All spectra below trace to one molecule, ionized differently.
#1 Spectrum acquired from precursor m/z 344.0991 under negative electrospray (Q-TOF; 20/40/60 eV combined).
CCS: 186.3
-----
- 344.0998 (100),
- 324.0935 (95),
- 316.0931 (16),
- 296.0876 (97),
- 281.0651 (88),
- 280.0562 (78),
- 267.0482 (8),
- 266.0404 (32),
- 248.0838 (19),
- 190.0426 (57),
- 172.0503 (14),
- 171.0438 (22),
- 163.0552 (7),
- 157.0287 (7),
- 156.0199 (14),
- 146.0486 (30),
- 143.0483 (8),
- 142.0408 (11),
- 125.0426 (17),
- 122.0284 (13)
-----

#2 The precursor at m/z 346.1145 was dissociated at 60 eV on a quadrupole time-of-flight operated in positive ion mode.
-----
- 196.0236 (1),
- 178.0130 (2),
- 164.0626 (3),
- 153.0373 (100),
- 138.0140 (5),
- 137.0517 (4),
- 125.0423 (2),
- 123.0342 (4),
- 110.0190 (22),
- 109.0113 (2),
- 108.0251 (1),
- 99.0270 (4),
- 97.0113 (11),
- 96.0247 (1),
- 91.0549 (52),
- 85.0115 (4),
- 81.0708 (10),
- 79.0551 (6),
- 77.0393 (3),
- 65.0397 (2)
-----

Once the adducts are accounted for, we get 345.1064 from 344.0991 as [M-H]-, 345.1072 from 346.1145 as [M+H]+.
1. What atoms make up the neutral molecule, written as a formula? C16H16FN5OS
2. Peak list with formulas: from the [M-H]- precursor, 324.0935 C16H14N5OS-; 142.0408 C8H4N3-; 125.0426 C7H9S-
3. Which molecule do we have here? 4-ethyl-N-[2-fluoro-5-(5-methyl-1H-1,2,3,4-tetrazol-1-yl)phenyl]-5-methylthiophene-2-carboxamide
4. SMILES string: CCc1cc(C(=O)Nc2cc(-n3nnnc3C)ccc2F)sc1C
